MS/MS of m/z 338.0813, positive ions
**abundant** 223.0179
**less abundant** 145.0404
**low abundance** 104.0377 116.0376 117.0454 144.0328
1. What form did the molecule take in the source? [M+H]+
2. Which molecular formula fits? C14H15N3O5S
3. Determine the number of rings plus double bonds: 9
4. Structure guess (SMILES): CS(=O)(=O)c1nc(C(=O)N2CCCC2C(=O)O)c2ccccn12
5. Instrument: Bruker timsTOF Pro 2
6. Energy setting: 40 eV
7. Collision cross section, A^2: 175.4
